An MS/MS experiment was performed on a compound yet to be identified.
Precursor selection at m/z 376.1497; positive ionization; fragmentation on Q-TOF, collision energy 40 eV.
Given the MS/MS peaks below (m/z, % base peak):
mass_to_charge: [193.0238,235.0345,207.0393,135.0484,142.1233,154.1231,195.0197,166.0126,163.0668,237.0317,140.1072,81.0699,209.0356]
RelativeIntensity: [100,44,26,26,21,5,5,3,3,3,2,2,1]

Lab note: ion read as [M+H]+, so M = 376.1497 - 1.0073 = 375.1424 Da.
formula_candidates=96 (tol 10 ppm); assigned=C19H22FN3O2S; error=+2.0 ppm; rdbe=10
Fragments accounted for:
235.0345 C11H8FN2OS+, loss of C8H15NO
207.0393 C10H8FN2S+, loss of C9H15NO2
193.0238 C9H6FN2S+, loss of C10H17NO2
154.1231 C9H16NO+, loss of C10H7FN2OS
142.1233 C8H16NO+, loss of C11H7FN2OS
Likely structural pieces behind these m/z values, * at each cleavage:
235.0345 *C(=O)CSc1ncc(-c2ccc(F)cc2)[nH]1
207.0393 *CSc1ncc(-c2ccc(F)cc2)[nH]1
193.0238 *Sc1ncc(-c2ccc(F)cc2)[nH]1
142.1233 *N1CCOC2CCCCC21
Solution: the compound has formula C19H22FN3O2S and SMILES O=C(CSc1ncc(-c2ccc(F)cc2)[nH]1)N1CCOC2CCCCC21.
